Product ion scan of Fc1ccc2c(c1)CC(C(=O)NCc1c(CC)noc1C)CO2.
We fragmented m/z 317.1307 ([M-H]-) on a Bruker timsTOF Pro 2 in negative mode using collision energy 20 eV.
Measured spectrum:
151.056:39[C9H8FO-] 164.051:7 165.035:5[C9H6FO2-] 176.051:5[C10H7FNO-] 194.062:100[C10H9FNO2-] 317.131:48[C17H18FN2O3-]
